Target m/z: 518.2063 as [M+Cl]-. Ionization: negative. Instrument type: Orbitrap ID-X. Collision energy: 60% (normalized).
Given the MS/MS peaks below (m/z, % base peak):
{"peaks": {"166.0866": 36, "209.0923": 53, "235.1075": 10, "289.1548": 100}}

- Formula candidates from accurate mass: C26H33N3O6 (-0.1 ppm), C27H31F6N (+1.7 ppm), C19H36ClF2N7OS (+2.1 ppm), C20H38ClN3O8 (+4.5 ppm); 83 CHNOPSFCl formulas within 5 ppm
- What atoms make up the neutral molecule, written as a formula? C26H33N3O6
- Proposed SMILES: CCOC(=O)c1c(C)[nH]c(C(=O)N2CCC(C(C)C(=O)NCc3ccc4c(c3)OCO4)CC2)c1C
